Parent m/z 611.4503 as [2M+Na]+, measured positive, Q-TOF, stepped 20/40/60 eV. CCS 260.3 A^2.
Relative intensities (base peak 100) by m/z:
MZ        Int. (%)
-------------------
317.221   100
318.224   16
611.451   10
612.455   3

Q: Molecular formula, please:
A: C17H30N2O2
Q: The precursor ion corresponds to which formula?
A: C34H60N4NaO4+
